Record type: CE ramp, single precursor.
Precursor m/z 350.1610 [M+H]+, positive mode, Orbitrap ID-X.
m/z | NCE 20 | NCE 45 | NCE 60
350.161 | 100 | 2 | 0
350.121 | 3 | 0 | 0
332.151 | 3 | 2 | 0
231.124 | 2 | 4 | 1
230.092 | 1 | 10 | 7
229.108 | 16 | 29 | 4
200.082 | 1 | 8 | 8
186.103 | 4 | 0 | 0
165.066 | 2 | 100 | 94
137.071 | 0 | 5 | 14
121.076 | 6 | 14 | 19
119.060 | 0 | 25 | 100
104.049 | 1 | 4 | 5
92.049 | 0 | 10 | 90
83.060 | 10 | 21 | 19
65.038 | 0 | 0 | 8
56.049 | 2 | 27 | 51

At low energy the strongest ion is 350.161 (C19H20N5O2+), but at high energy 119.060 (C7H7N2+) outgrows it.
1. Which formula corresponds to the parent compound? C19H19N5O2
2. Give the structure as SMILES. Cc1c(NC(=O)c2cc3c(nn2)CCC3)c(=O)n(-c2ccccc2)n1C
